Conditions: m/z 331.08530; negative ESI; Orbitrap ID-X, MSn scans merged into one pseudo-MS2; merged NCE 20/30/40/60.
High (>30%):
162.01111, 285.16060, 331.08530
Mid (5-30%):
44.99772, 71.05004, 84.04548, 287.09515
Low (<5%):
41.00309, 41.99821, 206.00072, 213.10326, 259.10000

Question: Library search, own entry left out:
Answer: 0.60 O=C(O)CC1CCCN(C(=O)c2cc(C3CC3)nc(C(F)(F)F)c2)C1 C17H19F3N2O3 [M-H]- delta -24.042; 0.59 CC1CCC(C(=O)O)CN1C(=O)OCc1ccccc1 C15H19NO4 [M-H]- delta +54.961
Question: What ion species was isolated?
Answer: [M-H]-
Question: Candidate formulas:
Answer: C17H17ClN2O3 (-0.6 ppm), C15H13FN4O4 (+1.5 ppm), C13H21ClF3O2P (+1.8 ppm), C10H17ClN8OS (-2.6 ppm), C14H18ClFN2O4 (-4.0 ppm); 37 CHNOPSFCl formulas within 5 ppm
Question: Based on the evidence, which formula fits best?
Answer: C17H17ClN2O3
Question: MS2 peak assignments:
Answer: 287.09515 C16H16ClN2O-, 162.01111 C9H5ClN-, 84.04548 C4H6NO-, 71.05004 C4H7O-, 44.99772 CHO2-
Question: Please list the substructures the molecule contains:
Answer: carboxylic acid; amide; benzene ring; pyridine; piperidine; aryl chloride
Question: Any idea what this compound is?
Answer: 1-(5-chloroquinoline-8-carbonyl)-3-methylpiperidine-3-carboxylic acid
Question: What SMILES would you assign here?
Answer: CC1(C(=O)O)CCCN(C(=O)c2ccc(Cl)c3cccnc23)C1
